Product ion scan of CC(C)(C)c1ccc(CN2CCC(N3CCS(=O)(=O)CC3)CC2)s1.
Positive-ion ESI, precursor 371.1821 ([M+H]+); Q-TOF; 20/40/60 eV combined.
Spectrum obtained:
119.086:5 123.027:8 138.050:28 153.074:100 371.183:9
Collision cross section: 188.0
